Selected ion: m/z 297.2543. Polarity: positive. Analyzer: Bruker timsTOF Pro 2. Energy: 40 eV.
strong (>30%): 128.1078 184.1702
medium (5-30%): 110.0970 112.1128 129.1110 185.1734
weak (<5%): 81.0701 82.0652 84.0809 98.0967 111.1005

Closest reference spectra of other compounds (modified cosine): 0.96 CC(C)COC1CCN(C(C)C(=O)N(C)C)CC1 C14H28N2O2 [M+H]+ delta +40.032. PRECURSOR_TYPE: [M+H]+. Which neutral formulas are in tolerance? C17H32N2O2 (+2.2 ppm), C10H29FN8O (+7.4 ppm). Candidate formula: C17H32N2O2. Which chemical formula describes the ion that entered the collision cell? C17H33N2O2+. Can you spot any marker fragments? 84.0809 = tetrahydropyridinium (piperidine type). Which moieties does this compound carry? amide; tertiary amine; piperidine. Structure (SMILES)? C1CCCN(C(=O)C(C)N2CCC(OCC(C)C)CC2)C1.
